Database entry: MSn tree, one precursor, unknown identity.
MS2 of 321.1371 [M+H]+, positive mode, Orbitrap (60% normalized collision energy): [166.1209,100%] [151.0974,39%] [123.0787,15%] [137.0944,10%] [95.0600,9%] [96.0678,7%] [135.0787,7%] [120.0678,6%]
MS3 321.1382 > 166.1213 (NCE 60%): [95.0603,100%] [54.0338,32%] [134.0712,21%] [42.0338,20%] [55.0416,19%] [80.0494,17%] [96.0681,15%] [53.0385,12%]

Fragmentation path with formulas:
C15H21N4O2S+ -(C7H7O2S)-> C8H14N4+
FORMULA	C15H20N4O2S
SMILES	n1c(N(C)C)nc(C)c(NS(=O)(=O)Cc2ccccc2)c1C
